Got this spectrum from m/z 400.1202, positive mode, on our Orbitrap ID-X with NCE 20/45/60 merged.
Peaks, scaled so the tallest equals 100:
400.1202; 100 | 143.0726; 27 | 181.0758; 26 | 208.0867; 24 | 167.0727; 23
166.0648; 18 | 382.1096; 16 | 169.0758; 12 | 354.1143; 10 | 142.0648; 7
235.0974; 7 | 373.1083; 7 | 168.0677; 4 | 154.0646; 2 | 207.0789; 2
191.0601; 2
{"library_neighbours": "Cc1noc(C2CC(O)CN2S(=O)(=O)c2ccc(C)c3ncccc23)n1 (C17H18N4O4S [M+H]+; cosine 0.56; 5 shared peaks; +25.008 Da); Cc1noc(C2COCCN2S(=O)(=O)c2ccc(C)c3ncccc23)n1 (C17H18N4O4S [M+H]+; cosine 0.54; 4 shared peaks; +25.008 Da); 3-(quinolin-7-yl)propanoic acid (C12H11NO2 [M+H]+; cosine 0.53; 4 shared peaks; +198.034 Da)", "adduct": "[M+H]+", "candidate_formulas": "C22H14FN5O2 (-0.6 ppm), C13H26Cl2F3N3OS (+0.9 ppm), C10H23F2N3O9S (+1.5 ppm), C13H20ClF2N5O5 (+2.1 ppm); 78 CHNOPSFCl formulas within 5 ppm", "formula": "C22H14FN5O2", "precursor_ion": "C22H15FN5O2+", "fragments": "382.1096 C22H13FN5O+; 354.1143 C21H13FN5+; 142.0648 C10H8N+", "smiles": "O=C(O)c1ccc(-c2cnc3ncc(Cc4ccc5ncccc5c4)n3n2)cc1F"}
